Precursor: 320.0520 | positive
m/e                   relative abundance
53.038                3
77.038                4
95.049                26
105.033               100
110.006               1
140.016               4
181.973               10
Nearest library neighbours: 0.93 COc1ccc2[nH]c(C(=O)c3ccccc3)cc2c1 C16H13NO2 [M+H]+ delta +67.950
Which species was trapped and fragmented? [M+H]+
Elemental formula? C14H13N3O2S2
Structure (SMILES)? Cc1cc(C(N)=O)c(NC(=S)NC(=O)c2ccccc2)s1
Which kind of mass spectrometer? Orbitrap ID-X
CE: NCE 60%
